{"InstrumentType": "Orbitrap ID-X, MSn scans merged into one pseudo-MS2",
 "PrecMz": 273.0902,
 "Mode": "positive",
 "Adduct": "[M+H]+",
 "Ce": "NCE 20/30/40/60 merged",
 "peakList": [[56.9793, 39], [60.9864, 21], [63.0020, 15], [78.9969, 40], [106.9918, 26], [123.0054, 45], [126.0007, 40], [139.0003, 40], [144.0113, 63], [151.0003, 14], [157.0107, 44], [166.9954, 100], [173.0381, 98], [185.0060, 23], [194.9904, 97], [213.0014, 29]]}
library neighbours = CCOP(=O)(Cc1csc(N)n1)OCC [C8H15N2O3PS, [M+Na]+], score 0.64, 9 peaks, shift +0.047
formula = C11H16N2O4S
fragments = 173.0381 C6H9N2O2S+, 144.0113 C5H6NO2S+, 126.0007 C5H4NOS+
smiles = CC(C)(C)OC(=O)NCCc1nc(C(=O)O)cs1
